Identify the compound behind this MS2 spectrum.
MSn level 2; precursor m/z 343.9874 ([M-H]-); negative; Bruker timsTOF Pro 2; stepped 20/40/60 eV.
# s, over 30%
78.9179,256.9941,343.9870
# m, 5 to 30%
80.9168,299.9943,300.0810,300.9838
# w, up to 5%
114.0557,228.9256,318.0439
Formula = C11H12BrN3O5
Smiles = O=C(O)C1CCN(C(=O)Cn2cc(Br)c(=O)[nH]c2=O)C1
